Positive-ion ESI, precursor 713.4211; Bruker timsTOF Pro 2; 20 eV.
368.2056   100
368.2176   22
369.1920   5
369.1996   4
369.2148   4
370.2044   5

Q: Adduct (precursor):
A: [2M+Na]+
Q: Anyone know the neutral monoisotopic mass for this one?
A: 345.2165
Q: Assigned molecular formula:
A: C18H27N5O2
Q: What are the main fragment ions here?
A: 368.2056 C18H27N5NaO2+
